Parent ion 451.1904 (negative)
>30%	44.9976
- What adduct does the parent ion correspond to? [M+HCOO]-
- Which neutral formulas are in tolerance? C11H28F2N8O4S (-0.1 ppm), C22H23FN6O (+1.1 ppm), C19H24F2N6O2 (-1.7 ppm), C18H31FN2O5S (-3.9 ppm); 59 CHNOPSFCl formulas within 5 ppm
- Which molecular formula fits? C22H23FN6O
- Enter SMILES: Cc1cc(N2CCC(Cn3cnc4cc(F)ccc4c3=O)CC2)n2nc(C)cc2n1
- Instrument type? Orbitrap ID-X
- Energy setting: NCE 15
